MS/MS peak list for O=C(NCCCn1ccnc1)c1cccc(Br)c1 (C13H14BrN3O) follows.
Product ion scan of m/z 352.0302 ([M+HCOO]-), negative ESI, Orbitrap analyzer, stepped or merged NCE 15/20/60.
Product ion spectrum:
high, 30-100%: 78.9183	306.0249 | mid, 5-30%: 44.9977	67.0296
